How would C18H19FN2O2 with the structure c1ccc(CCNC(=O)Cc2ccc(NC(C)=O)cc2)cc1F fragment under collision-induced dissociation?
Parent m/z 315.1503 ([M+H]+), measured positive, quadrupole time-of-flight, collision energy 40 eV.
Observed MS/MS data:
strong (>30%): 103.0550 106.0660 123.0612 [C8H8F+]
medium (5-30%): 77.0396 148.0767
weak (<5%): 134.0609 176.0708 [C10H10NO2+]
